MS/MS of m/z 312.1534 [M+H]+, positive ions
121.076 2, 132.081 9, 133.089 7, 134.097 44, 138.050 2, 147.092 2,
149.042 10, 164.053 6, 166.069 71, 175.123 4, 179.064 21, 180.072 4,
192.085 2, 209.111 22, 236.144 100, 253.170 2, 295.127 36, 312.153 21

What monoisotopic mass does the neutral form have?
311.1456
Molecular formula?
C18H21N3S
Major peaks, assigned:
295.127 C18H19N2S+; 236.144 C17H18N+; 179.064 C9H11N2S+; 166.069 C9H12NS+; 134.097 C9H12N+
Name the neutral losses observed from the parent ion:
H3N (ammonia) to 295.127
Rings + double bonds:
10
Functional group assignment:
aniline nitrogen; benzene ring
Structure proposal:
CCC1(c2ccccc2)NC(=S)N(c2ccc(C)c(C)c2)N1
Instrument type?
Orbitrap ID-X
Which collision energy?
NCE 15%
